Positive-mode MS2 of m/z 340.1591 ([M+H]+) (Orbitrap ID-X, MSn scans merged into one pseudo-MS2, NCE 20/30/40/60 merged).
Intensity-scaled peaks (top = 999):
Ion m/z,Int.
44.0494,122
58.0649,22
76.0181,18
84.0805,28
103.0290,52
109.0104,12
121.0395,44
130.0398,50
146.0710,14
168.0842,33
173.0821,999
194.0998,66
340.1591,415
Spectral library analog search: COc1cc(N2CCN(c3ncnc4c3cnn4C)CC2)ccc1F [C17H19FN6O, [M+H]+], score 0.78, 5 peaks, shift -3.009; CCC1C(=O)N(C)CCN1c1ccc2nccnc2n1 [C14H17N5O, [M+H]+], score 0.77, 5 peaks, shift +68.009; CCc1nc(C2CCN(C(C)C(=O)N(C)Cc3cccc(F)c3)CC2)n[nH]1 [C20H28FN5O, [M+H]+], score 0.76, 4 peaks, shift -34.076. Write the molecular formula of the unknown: C18H21N5S. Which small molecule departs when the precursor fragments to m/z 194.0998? C7H6N4. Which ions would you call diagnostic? 84.0805 = tetrahydropyridinium (piperidine type). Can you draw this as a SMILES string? c1csc(C2CCN(CCNc3ncnc4cnccc34)CC2)c1.
